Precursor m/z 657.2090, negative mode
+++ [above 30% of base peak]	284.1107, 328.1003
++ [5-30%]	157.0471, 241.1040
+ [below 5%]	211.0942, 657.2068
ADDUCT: [2M-H]-
FORMULA: C15H17F2NO5
NAME: 2-({4-[4-(difluoromethoxy)phenyl]oxan-4-yl}carbamoyl)acetic acid
SMILES: c1(OC(F)F)ccc(C2(NC(=O)CC(=O)O)CCOCC2)cc1
INSTRUMENT: Bruker timsTOF Pro 2
COLLISION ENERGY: 20/40/60 eV combined
CCS: 234.9
